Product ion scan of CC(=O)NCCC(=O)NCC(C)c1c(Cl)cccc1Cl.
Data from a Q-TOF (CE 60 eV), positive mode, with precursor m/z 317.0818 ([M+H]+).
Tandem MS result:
(72.045 : 13) C3H6NO+, (89.039 : 3), (123.000 : 8) C7H4Cl+, (158.977 : 100) C7H5Cl2+
